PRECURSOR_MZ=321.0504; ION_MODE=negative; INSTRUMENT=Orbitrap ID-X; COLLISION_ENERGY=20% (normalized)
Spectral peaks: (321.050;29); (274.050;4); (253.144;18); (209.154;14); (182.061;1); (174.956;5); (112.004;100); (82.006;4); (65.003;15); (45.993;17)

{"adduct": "[M-H]-", "formula": "C17H10N2O5", "smiles": "O=C(Nc1ccc2c(c1)oc1ccccc12)c1ccc([N+](=O)[O-])o1"}
